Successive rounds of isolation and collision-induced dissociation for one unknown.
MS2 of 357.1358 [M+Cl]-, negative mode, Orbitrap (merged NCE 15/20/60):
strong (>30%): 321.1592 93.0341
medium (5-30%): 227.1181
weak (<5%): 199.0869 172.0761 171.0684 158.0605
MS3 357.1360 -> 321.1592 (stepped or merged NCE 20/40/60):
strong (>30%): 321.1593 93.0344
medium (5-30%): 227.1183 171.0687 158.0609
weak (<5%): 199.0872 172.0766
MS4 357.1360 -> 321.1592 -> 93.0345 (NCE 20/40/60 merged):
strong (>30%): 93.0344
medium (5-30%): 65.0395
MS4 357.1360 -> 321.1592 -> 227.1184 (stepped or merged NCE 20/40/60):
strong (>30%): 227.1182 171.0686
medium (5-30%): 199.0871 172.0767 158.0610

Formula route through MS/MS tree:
C20H22ClN2O2- -(ClH)-> C20H21N2O2- -(C14H16N2O)-> C6H5O-
C20H22ClN2O2- -(ClH)-> C20H21N2O2- -(C6H6O)-> C14H15N2O-
Question: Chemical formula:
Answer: C20H22N2O2
Question: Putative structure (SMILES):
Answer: Cc1ccc2[nH]c(CNCCCOc3ccccc3)cc(=O)c2c1
